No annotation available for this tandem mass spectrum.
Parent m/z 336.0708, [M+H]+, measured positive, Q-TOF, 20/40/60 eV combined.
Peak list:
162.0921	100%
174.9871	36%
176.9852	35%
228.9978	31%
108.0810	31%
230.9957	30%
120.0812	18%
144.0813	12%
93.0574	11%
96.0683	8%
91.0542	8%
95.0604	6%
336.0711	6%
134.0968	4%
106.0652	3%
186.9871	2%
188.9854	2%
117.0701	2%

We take [M+H]+, so the intact neutral weighs 336.0708 - 1.0073 = 335.0635 Da.
Allowing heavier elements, C15H18BrN3O fits at +0.6 ppm (RDBE 8).
Fragment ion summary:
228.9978 C8H10BrN2O+, loss of C7H9N
174.9871 C5H8BrN2+, loss of C10H11NO
162.0921 C10H12NO+, loss of C5H7BrN2
144.0813 C10H10N+, loss of C5H9BrN2O
120.0812 C8H10N+, loss of C7H9BrN2O
108.0810 C7H10N+, loss of C8H9BrN2O
93.0574 C6H7N+, loss of C9H12BrN2O
Parts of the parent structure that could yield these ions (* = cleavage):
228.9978 *C(=O)CCn1nc(C)c(Br)c1C
174.9871 *n1nc(C)c(Br)c1C
162.0921 *CCC(=O)Nc1ccc(C)cc1
108.0810 *Nc1ccc(C)cc1
All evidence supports C15H18BrN3O with the connectivity c1(C)nn(CCC(=O)Nc2ccc(C)cc2)c(C)c1Br.
